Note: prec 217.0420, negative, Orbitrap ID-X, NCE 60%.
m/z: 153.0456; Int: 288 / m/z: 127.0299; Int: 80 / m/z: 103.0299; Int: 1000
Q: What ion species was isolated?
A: [M-H]-
Q: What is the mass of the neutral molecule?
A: 218.0492
Q: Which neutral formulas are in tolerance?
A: C11H7FN2O2 (+0.6 ppm), C8H11ClF4 (+3.4 ppm), C6H10F4N2S (-3.7 ppm), C5H13Cl2FN4 (-3.9 ppm), C6H8ClFN6 (+4.5 ppm); 8 CHNOPSFCl formulas within 5 ppm
Q: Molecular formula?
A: C11H7FN2O2
Q: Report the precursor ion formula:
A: C11H6FN2O2-
Q: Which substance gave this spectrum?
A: 2-fluoro-4-(pyrimidin-5-yl)benzoic acid
Q: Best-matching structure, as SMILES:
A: O=C(O)c1ccc(-c2cncnc2)cc1F
